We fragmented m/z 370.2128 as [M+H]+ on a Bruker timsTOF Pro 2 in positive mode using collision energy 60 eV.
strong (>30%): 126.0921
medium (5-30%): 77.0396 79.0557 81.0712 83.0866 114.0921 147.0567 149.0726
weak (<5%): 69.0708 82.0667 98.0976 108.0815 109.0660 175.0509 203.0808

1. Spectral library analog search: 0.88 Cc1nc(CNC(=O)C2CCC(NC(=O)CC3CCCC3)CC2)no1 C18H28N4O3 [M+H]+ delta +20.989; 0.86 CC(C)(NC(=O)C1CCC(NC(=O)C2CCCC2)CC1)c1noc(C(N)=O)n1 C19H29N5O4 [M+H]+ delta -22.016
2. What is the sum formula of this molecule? C21H27N3O3
3. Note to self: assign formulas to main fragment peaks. 126.0921 C7H12NO+, 114.0921 C6H12NO+, 83.0866 C6H11+, 81.0712 C6H9+, 79.0557 C6H7+
4. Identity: N-{4-[3-(4-hydroxy-3-methylphenyl)-1,2,4-oxadiazol-5-yl]cyclohexyl}cyclopentanecarboxamide
5. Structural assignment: C1CCC(C(=O)NC2CCC(c3nc(-c4ccc(O)c(C)c4)no3)CC2)C1
